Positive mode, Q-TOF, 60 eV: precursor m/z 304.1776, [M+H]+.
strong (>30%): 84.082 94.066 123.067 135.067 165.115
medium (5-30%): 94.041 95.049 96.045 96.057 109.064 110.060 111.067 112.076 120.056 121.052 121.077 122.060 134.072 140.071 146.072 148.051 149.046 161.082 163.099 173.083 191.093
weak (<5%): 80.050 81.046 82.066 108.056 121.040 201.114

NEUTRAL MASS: 303.1695
FORMULA: C15H21N5O2
FRAGMENTS: 165.115 C8H13N4+; 135.067 C6H7N4+; 123.067 C5H7N4+
SMILES: CN1CCC(C(=O)Nc2cncnc2N2CCCC2)CC1=O
